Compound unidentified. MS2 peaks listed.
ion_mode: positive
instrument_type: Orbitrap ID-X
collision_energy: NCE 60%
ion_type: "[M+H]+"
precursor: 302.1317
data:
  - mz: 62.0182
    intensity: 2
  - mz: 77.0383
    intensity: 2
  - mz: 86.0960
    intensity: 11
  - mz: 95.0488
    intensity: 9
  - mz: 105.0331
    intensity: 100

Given [M+H]+, one obtains M = 302.1317 - 1.0073 = 301.1244 Da.
Formula: C16H19N3OS, -1.5 ppm, RDBE 9 (one of 15 candidates at 5 ppm).
Key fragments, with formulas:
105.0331 C7H5O+, loss of C9H15N3S; benzoyl
86.0960 C5H12N+, loss of C11H8N2OS
Fragmentation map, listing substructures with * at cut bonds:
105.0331 *C(=O)c1ccccc1
86.0960 *N1CCCCC1
Confirmed: O=C(Nc1ncc(CN2CCCCC2)s1)c1ccccc1 (C16H19N3OS).
